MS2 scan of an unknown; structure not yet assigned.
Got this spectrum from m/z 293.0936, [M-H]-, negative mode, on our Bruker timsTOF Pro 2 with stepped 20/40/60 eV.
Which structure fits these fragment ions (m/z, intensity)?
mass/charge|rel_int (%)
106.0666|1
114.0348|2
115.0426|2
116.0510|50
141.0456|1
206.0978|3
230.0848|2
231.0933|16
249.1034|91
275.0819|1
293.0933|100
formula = C17H14N2O3
smiles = Cc1ccc(C(=O)O)cc1NC(=O)c1cccc2cc[nH]c12
